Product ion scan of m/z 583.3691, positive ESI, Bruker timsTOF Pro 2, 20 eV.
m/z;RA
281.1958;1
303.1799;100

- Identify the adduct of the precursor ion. [2M+Na]+
- Top-ranked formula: C14H24N4O2
